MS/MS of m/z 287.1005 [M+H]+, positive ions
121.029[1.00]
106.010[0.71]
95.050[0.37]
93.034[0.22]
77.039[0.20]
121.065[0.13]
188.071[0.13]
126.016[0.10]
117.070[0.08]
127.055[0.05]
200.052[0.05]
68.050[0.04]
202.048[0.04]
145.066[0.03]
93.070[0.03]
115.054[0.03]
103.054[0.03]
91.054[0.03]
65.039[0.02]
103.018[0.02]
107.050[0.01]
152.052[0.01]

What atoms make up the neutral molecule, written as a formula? C13H13F3N2O2
Fragment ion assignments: 188.071 C11H10NO2+, 126.016 C3H3F3NO+, 121.065 C8H9O+, 121.029 C7H5O2+, 106.010 C3H2F2NO+, 95.050 C6H7O+, 93.034 C6H5O+, 77.039 C6H5+
Predicted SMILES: c1cc(C(=O)NCC(F)(F)F)ccc1OCCCC#N
Instrument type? Bruker timsTOF Pro 2
Energy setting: 40 eV
CCS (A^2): 162.5
